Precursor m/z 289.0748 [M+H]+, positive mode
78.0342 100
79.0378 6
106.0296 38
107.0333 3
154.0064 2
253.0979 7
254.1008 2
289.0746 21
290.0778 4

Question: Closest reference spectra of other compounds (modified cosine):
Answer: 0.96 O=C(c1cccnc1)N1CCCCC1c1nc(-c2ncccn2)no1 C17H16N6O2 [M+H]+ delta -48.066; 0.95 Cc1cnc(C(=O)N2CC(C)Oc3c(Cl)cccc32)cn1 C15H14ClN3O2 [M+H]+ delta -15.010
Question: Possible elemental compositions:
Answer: C7H11F3N4O5 (-2.2 ppm), C15H13ClN2O2 (+3.4 ppm), C8H15F3N4S2 (-5.2 ppm), C7H14F2N4O4S (-9.9 ppm); 48 CHNOPSFCl formulas within 10 ppm
Question: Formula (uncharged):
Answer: C15H13ClN2O2
Question: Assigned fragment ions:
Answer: 253.0979 C15H13N2O2+, 106.0296 C6H4NO+, 78.0342 C5H4N+
Question: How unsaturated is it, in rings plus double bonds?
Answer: 10
Question: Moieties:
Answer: amide, benzene ring, pyridine, aryl chloride
Question: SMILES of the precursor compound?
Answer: CC1CN(C(=O)c2ccccn2)c2cc(Cl)ccc2O1
Question: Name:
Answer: 6-chloro-2-methyl-4-(pyridine-2-carbonyl)-3,4-dihydro-2H-1,4-benzoxazine
Question: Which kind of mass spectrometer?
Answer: Bruker timsTOF Pro 2
Question: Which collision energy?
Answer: 20/40/60 eV combined
Question: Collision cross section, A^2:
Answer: 162.8
